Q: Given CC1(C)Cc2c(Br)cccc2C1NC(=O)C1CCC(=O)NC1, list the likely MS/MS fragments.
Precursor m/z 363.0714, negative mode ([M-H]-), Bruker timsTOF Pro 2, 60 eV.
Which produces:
ProductMz = 70.031; 78.919; 80.050; 112.040
Abund = 17; 100; 5; 10
Ion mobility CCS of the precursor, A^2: 179.9
